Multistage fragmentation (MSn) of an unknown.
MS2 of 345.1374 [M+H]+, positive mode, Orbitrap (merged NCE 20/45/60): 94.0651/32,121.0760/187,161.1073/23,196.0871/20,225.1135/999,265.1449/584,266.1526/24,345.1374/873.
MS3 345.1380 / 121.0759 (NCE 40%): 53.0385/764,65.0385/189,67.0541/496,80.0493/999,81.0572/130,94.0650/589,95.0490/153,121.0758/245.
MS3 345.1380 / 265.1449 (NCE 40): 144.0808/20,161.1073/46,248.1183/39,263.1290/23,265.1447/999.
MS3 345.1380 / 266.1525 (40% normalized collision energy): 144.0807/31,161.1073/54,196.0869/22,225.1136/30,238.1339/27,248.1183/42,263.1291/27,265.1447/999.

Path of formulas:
C17H21N4O2S+, minus C10H12N2O2S gives C7H9N2+
C17H21N4O2S+, minus CH4O2S gives C16H17N4+
C17H21N4O2S+, minus CH3O2S gives C16H18N4+
Question: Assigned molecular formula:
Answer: C17H20N4O2S
Question: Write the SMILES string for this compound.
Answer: C1CC(S(C)(=O)=O)CN1c1nc(-c2cccnc2)nc2c1CCC2
